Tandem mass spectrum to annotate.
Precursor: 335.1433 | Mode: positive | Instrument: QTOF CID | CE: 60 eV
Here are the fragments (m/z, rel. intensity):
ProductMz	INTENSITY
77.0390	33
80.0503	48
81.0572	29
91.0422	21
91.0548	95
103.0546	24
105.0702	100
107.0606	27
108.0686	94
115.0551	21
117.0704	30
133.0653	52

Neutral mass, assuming [M+H]+: 335.1433 - 1.0073 = 334.1360 Da.
At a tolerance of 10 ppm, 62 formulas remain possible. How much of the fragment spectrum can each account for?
C17H20ClFN4 -0.1 ppm, 100%
C12H17F3N6O2 -1.5 ppm, 100%
C17H22N2O3S +2.7 ppm, 100%
Tie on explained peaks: C17H22N2O3S vs C17H20ClFN4. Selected C17H22N2O3S at +2.7 ppm, RDBE 8.
How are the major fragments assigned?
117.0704 C9H9+, loss of C8H14N2O3S
108.0686 C6H8N2+, loss of C11H15O3S
107.0606 C6H7N2+, loss of C11H16O3S
91.0548 C7H7+, loss of C10H16N2O3S
91.0422 C6H5N+, loss of C11H18NO3S
80.0503 C5H6N+, loss of C12H17NO3S
77.0390 C6H5+, loss of C11H18N2O3S; phenyl
Likely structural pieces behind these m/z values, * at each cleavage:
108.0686 *Nc1ncccc1C
107.0606 *Nc1ncccc1C
91.0422 *c1ncccc1C
80.0503 *c1cccnc1*
Verdict: COc1ccc(C(C)(C)C)cc1S(=O)(=O)Nc1ncccc1C (formula C17H22N2O3S).
